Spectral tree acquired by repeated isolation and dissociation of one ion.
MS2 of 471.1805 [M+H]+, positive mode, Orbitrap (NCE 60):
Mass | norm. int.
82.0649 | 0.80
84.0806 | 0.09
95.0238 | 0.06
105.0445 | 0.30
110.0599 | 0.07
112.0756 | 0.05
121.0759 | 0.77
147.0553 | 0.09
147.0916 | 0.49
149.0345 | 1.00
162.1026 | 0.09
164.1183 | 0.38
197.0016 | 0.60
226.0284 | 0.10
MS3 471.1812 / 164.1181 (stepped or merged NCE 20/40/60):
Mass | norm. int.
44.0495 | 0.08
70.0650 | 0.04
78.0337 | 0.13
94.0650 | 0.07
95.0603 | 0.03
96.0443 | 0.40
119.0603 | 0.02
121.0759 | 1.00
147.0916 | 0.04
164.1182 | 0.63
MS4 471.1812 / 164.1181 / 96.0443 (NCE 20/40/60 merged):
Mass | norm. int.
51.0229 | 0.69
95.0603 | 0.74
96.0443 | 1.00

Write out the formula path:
C22H27N6O4S+, minus C13H13N3O4S gives C9H14N3+
Question: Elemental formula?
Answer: C22H26N6O4S
Question: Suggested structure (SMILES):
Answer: O=C(C1CCN(S(=O)(=O)c2ccc(-c3ccn[nH]3)o2)CC1)N1CCN(c2ccccn2)CC1
Question: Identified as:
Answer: 1-(1-{[5-(1H-PYRAZOL-5-YL)FURAN-2-YL]SULFONYL}PIPERIDINE-4-CARBONYL)-4-(PYRIDIN-2-YL)PIPERAZINE
